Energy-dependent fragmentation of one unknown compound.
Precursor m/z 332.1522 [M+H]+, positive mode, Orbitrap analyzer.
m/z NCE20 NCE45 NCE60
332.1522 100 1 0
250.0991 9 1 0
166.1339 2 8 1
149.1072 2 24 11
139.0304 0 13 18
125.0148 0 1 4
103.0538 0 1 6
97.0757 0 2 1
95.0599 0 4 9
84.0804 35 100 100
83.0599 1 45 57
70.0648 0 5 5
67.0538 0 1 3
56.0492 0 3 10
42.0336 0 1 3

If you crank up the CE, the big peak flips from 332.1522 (C18H23ClN3O+) to 84.0804 (C5H10N+).
FRAGMENTS	149.1072 C9H13N2+, 139.0304 C8H8Cl+, 84.0804 C5H10N+, 83.0599 C4H7N2+, 56.0492 C3H6N+
FORMULA	C18H22ClN3O
SMILES	Cn1nccc1C1CCCCN1C(=O)CCc1cccc(Cl)c1
